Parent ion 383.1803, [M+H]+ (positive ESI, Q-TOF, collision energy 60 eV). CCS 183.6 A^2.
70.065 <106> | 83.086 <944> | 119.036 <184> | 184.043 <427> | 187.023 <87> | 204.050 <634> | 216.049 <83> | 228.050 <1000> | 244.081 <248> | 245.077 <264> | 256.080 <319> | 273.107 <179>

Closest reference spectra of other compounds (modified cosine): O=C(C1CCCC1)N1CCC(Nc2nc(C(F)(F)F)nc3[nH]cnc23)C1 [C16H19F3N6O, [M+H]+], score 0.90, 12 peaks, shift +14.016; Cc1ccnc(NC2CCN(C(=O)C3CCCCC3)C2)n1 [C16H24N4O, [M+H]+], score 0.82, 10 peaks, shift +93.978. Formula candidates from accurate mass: C17H21F3N6O (+0.3 ppm), C27H23FO (-0.7 ppm), C14H31ClN6S2 (-2.6 ppm), C14H22F4N6O2 (-2.7 ppm), C12H24F2N8O2S (+5.0 ppm); 88 CHNOPSFCl formulas within 10 ppm. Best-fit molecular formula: C17H21F3N6O. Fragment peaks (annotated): 256.080 C10H9F3N5+; 228.050 C8H5F3N5+; 204.050 C6H5F3N5+; 184.043 C6H4F2N5+; 83.086 C6H11+. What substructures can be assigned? amide; pyrrolidine; imidazole; pyrimidine; trifluoromethyl. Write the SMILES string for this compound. O=C(C1CCCCC1)N1CCC(Nc2nc(C(F)(F)F)nc3[nH]cnc23)C1.
